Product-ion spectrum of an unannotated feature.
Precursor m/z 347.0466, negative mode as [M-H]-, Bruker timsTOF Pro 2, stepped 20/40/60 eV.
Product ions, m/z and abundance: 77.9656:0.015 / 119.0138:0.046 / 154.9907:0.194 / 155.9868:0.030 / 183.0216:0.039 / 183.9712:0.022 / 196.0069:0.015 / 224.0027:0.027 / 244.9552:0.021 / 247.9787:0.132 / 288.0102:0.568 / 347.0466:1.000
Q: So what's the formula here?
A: C13H17ClN2O5S
Q: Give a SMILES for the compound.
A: O=C(N)CC(C)(C)NS(=O)(=O)c1cc2c(cc1Cl)OCCO2
